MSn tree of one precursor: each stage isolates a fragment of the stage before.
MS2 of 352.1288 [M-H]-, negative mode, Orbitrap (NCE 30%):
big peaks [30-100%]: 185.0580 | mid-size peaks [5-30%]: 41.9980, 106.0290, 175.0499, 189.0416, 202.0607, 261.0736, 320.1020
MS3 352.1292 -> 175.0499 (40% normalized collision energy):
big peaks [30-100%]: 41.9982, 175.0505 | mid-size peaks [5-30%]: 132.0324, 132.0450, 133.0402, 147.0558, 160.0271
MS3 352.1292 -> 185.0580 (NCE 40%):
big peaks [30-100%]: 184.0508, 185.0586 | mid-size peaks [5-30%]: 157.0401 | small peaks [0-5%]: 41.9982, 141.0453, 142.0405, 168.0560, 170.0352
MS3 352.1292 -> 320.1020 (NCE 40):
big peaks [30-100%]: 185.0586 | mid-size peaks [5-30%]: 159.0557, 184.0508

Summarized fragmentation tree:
C19H18N3O4- -(C10H11NO2)-> C9H7N2O2-
C19H18N3O4- -(CH4O)-> C18H14N3O3-
{"formula": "C19H19N3O4", "smiles": "c1(C)noc2nc(C)cc(C(=O)NC(Cc3ccccc3)C(=O)OC)c12"}
